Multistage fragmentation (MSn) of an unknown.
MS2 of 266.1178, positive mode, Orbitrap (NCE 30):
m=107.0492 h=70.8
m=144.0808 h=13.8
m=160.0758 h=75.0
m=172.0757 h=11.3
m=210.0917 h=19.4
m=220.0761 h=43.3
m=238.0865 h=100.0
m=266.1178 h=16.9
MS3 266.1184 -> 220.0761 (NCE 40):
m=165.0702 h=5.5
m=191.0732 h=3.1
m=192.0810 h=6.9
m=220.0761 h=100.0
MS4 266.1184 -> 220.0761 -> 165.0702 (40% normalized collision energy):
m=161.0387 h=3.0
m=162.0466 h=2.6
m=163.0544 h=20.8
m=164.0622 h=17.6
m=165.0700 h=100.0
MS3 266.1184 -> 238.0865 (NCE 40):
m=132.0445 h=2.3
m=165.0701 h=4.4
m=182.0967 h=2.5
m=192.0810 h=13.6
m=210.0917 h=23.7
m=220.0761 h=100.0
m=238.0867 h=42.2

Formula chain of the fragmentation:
C17H16NO2+ -(C2H6O)-> C15H10NO+ -(C2HNO)-> C13H9+
C17H16NO2+ -(C2H4)-> C15H12NO2+
adduct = [M+H]+
formula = C17H15NO2
smiles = CCOc1ccccc1C=C1C(=O)Nc2ccccc21
